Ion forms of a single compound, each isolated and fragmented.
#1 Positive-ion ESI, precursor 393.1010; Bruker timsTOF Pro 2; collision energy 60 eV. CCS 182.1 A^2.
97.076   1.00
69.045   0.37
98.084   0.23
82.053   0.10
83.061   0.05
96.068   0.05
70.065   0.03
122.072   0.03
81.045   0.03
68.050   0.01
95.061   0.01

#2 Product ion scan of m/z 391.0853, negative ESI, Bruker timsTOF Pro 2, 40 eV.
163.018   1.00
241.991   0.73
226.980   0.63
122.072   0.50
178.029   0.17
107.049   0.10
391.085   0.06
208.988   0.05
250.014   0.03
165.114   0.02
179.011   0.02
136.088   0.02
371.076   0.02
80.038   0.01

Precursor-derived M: 392.0937 from 393.1010 as [M+H]+, 392.0926 from 391.0853 as [M-H]-.
Give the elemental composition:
C15H16F4N4O2S
Which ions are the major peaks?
from the [M+H]+ precursor, 98.084 C5H10N2+; 97.076 C5H9N2+; 83.061 C4H7N2+; 82.053 C4H6N2+; 69.045 C3H5N2+
Can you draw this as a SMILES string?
CN1CCN(S(=O)(=O)c2ccc(F)c(C(F)(F)F)c2)CC1c1ncc[nH]1
